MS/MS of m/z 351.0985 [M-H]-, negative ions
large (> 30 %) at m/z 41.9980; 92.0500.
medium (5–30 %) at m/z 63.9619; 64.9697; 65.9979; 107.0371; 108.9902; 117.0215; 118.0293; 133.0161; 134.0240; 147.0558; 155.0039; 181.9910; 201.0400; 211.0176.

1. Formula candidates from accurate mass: C11H17F5N2O5 (0.0 ppm), C14H19F3N2O3S (-3.0 ppm), C13H22Cl2N4O3 (-3.2 ppm), C14H25ClN2O2S2 (+3.3 ppm); 50 CHNOPSFCl formulas within 5 ppm
2. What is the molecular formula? C14H19F3N2O3S
3. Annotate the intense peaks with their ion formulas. 181.9910 C7H4NO3S-; 155.0039 C6H5NO2S-; 118.0293 C7H4NO-; 117.0215 C7H3NO-; 108.9902 C3F3O-; 92.0500 C6H6N-; 64.9697 HO2S-; 41.9980 CNO-
4. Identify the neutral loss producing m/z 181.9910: C7H14F3N
5. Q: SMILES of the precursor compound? CCCCN(C)S(=O)(=O)c1ccc(NC(=O)CC(F)(F)F)cc1
6. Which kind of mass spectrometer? Orbitrap ID-X
7. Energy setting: NCE 60%
